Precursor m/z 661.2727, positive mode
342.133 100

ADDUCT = [2M+Na]+
FORMULA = C17H21NO5
INSTRUMENT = Bruker timsTOF Pro 2
COLLISION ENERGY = 20 eV
CCS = 248.1
